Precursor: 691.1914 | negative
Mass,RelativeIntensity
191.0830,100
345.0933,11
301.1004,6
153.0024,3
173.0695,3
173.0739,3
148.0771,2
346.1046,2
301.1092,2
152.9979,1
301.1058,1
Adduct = [2M-H]-
Neutral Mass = 346.0987
Formula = C17H18N2O4S
Precursor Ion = C34H35N4O8S2-
Fragments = 191.0830 C10H11N2O2-, 153.0024 C7H5O2S-
Rdbe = 10
Smiles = O=C(O)CC(NC(=O)c1cc2c([nH]c1=O)CCCC2)c1cccs1
Instrument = Bruker timsTOF Pro 2
Collision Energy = 60 eV
Ccs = 241.7
